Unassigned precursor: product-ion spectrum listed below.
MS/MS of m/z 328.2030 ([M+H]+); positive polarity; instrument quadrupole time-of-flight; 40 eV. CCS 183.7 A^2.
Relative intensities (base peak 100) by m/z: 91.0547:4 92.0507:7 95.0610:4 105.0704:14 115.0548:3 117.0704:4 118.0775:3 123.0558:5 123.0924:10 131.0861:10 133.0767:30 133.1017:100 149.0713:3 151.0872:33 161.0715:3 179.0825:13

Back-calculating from [M+H]+, 328.2030 - 1.0073 yields a neutral mass of 327.1957 Da.
10 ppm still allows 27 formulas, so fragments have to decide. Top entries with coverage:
C16H26FN3O3 -0.3 ppm, 96%
C12H25N9S +1.1 ppm, 73%
C19H25N3O2 +3.2 ppm, 96%
C16H29N3O2S -7.1 ppm, 94%
C12H22FN9O +7.9 ppm, 94%
Result: C19H25N3O2 (+3.2 ppm, RDBE 9). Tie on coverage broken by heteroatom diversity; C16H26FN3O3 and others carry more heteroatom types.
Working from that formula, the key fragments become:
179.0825 C9H11N2O2+, loss of C10H15N
151.0872 C8H11N2O+, loss of C11H15NO
133.1017 C10H13+, loss of C9H13N3O2
133.0767 C8H9N2+, loss of C11H17NO2
105.0704 C8H9+, loss of C11H17N3O2
Which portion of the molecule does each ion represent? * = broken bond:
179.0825 *C(=O)c1cn(C)nc1C1CCOC1
151.0872 *c1cn(C)nc1C1CCOC1
133.1017 *C(C)c1cc(C)cc(C)c1
105.0704 *c1cc(C)cc(C)c1
Output: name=N-[1-(3,5-dimethylphenyl)ethyl]-1-methyl-3-(oxolan-3-yl)-1H-pyrazole-4-carboxamide; formula=C19H25N3O2; smiles=Cc1cc(C)cc(C(C)NC(=O)c2cn(C)nc2C2CCOC2)c1
